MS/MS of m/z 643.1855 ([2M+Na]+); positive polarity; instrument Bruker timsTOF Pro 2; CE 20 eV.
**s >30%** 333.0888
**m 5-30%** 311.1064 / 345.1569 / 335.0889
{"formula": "C14H18N2O4S", "precursor_ion": "C28H36N4NaO8S2+", "rdbe": "7"}
